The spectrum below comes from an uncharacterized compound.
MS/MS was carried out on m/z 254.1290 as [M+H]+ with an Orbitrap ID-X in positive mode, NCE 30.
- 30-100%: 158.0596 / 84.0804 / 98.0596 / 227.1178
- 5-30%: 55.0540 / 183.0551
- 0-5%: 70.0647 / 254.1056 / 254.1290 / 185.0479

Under [M+H]+, neutral M equals 254.1290 - 1.0073 = 253.1217 Da.
For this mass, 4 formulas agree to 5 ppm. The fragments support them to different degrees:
C7H17ClFN7 -0.3 ppm, 83%
C15H15N3O +0.8 ppm, 100%
C7H19N5O3S +3.4 ppm, 100%
C12H16FN3O2 -3.7 ppm, 53%
Rather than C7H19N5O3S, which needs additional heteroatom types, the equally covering C15H15N3O is selected (+0.8 ppm, RDBE 10).
Taking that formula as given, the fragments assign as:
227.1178 C14H15N2O+, loss of hydrogen cyanide (CHN)
183.0551 C11H7N2O+, loss of pyrrolidine (C4H9N)
158.0596 C10H8NO+, loss of C5H8N2
98.0596 C5H8NO+, loss of C10H8N2
55.0540 C4H7+, loss of C11H9N3O
Likely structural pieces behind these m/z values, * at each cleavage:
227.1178 *Cn1c(C(=O)N2CCCC2)cc2ccccc21
183.0551 *C(=O)c1cc2ccccc2n1CC#N
158.0596 *Cn1c(C(*)=O)cc2ccccc21
98.0596 *C(=O)N1CCCC1
Taken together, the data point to N#CCn1c(C(=O)N2CCCC2)cc2ccccc21 (C15H15N3O).
